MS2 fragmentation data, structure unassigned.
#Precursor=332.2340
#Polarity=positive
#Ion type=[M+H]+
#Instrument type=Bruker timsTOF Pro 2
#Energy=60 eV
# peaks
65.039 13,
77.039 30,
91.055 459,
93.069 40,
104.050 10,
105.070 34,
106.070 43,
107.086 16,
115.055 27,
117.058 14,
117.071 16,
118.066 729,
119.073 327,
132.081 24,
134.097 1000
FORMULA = C19H29N3O2
SMILES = CN(C)c1ccccc1CN1CCCCC1C(=O)N1CCOCC1
NAME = N,N-dimethyl-2-{[2-(morpholine-4-carbonyl)piperidin-1-yl]methyl}aniline
